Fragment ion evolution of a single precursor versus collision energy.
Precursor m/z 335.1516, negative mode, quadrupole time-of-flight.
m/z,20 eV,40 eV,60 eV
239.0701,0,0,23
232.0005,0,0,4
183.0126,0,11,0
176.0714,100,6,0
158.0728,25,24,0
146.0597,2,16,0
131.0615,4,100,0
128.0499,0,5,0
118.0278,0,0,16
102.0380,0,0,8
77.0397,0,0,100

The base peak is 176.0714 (C10H10NO2-) when the collision energy is low and 77.0397 (C6H5-) when it is high.
{"adduct": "[M-H]-", "formula": "C19H20N4O2", "smiles": "O=C(Nc1cnn(-c2ccccc2)c1)NC(CCO)c1ccccc1"}
